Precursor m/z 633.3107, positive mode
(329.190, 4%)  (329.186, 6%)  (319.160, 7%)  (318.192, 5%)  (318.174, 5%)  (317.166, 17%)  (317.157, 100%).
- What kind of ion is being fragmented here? [2M+H]+
- What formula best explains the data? C14H19F3N4O
- Which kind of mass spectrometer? Bruker timsTOF Pro 2
- CE: 20 eV
- Collision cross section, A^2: 239.7
